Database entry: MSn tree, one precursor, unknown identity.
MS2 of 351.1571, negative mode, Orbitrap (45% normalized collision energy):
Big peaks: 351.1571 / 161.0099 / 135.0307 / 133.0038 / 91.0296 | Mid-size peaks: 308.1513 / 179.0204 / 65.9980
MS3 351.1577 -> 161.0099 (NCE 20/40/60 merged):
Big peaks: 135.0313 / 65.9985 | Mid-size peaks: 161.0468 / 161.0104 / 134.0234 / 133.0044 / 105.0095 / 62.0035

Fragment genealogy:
C18H19N6O2- -(C12H18N2)-> C6HN4O2-
Adduct	[M-H]-
Formula	C18H20N6O2
Smiles	Cc1cccc(N2CCN(C(=O)c3[nH]nc4c(=O)[nH]cnc34)CC2)c1C
